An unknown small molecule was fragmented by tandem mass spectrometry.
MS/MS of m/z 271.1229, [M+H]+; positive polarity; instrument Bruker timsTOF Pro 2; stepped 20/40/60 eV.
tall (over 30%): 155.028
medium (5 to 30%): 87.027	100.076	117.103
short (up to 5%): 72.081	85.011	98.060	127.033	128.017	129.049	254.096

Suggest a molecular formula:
C11H18N4O2S
Best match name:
3-{[(4,5-dimethyl-1,3-thiazol-2-yl)carbamoyl]amino}-2,2-dimethylpropanamide
Give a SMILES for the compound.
n1c(NC(=O)NCC(C)(C)C(N)=O)sc(C)c1C
